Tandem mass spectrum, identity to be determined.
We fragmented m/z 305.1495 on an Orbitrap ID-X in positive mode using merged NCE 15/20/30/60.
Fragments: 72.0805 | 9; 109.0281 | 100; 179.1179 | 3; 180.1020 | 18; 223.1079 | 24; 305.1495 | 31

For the [M+H]+ case the neutral comes to 305.1495 - 1.0073 = 304.1422 Da.
Formula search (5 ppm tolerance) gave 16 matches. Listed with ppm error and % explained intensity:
C16H20N2O4 -0.3 ppm, 100%
C11H21ClN6O2 +2.5 ppm, 100%
C10H21N6O3P +3.1 ppm, 100%
C9H17FN8O3 +4.8 ppm, 100%
Tie-break: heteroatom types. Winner C16H20N2O4 (-0.3 ppm, RDBE 8); runner-up C11H21ClN6O2 needs more element kinds.
My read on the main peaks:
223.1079 C11H15N2O3+, loss of C5H6O
180.1020 C10H14NO2+, loss of C6H7NO2
109.0281 C6H5O2+, loss of C10H16N2O2
72.0805 C4H10N+, loss of C12H11NO4
Conclusion: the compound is Cc1occc1C(=O)NCCCCNC(=O)c1ccoc1C, formula C16H20N2O4.
